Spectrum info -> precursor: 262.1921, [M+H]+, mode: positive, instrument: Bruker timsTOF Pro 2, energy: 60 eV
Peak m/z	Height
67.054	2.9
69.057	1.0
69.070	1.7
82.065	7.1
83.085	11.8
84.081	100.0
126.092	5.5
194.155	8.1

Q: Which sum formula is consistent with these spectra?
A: C15H23N3O
Q: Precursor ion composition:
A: C15H24N3O+
Q: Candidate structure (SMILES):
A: O=C(CC1CCCC1)N1CCCC1Cn1cccn1
